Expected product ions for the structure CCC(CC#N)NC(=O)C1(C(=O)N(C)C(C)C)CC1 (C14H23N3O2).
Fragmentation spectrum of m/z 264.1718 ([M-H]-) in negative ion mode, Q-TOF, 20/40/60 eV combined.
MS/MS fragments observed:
223.1451 100 C12H19N2O2-
264.1720 97 C14H22N3O2-
183.1135 17 C9H15N2O2-
98.0614 12 C5H8NO-
140.1079 5 C8H14NO-
Ion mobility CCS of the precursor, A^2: 164.0
